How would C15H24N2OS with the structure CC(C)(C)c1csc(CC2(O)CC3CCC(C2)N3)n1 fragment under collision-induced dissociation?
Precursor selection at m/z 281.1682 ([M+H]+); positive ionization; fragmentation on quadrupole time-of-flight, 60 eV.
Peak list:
204.084:30 196.116:17 190.069:15 180.084:100 166.069:24 155.077:8 141.060:8 140.053:21 139.045:5 99.027:11 91.055:16 68.050:13
CCS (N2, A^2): 165.2
